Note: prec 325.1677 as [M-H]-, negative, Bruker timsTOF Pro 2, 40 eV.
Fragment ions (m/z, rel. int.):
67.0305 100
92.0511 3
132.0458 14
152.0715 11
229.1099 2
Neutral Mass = 326.1743
Precursor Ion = C18H21N4O2-
Formula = C18H22N4O2
Rdbe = 10
Smiles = O=C(CNC(=O)C1CCCC1)Nc1ccc(Cn2cccn2)cc1
